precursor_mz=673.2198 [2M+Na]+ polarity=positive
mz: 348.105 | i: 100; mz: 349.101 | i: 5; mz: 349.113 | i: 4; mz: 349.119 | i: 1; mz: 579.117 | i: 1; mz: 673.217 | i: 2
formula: C14H14F3N5O
instrument: Bruker timsTOF Pro 2
collision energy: 20 eV
ccs: 233.8
